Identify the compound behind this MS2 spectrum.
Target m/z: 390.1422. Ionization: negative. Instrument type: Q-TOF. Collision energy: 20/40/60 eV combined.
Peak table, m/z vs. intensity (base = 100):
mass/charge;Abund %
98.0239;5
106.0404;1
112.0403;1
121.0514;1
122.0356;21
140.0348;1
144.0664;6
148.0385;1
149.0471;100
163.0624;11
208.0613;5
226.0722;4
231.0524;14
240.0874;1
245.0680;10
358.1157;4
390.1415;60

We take [M-H]-, so the intact neutral weighs 390.1422 + 1.0073 = 391.1495 Da.
Of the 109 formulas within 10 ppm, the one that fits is C17H21N5O6 (+0.7 ppm, RDBE 10).
Sub-formulas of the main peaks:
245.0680 C11H9N4O3-, loss of C6H11NO3
231.0524 C10H7N4O3-, loss of C7H13NO3
163.0624 C7H7N4O-, loss of C10H13NO5
149.0471 C6H5N4O-, loss of C11H15NO5
144.0664 C6H10NO3-, loss of C11H10N4O3
Fragment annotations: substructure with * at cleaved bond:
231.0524 *C(=O)CCC(=O)Nc1ccc2[nH]c(=O)[nH]c2n1
149.0471 *Nc1ccc2[nH]c(=O)[nH]c2n1
144.0664 *OC(=O)C1CC(O)CN(*)C1
The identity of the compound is COC(=O)C1CC(O)CN(C(=O)CCC(=O)Nc2ccc3[nH]c(=O)[nH]c3n2)C1, formula C17H21N5O6.
